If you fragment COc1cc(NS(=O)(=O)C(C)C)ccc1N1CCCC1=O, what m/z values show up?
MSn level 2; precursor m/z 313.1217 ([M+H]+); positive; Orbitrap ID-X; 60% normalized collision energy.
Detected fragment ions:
Ion m/z   intensity annotation
-----------------------------
69.0333   0.20      C4H5O+
74.0056   0.25      C2H4NS+
118.0523  1.00      C7H6N2+
137.0708  0.21      C7H9N2O+
150.0787  0.11      C8H10N2O+
151.0864  0.11      C8H11N2O+
163.0866  0.62      C9H11N2O+
